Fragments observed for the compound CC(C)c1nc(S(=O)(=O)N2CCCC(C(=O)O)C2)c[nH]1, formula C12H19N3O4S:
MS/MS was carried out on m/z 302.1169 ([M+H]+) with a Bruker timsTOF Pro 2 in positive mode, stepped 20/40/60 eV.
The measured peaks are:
70.0655, 20.2 = C4H8N+
82.0656, 7.2 = C5H8N+
84.0810, 13.0 = C5H10N+
109.0765, 10.4 = C6H9N2+
111.0927, 3.7 = C6H11N2+
112.0764, 43.7 = C6H10NO+
129.0490, 6.2 = C5H9N2S+
173.0386, 53.2 = C6H9N2O2S+
175.0354, 3.8
191.0490, 10.6
202.0651, 3.1 = C7H12N3O2S+
220.1446, 13.6
256.1114, 3.9 = C11H18N3O2S+
284.1068, 72.9 = C12H18N3O3S+
302.1173, 100.0 = C12H20N3O4S+
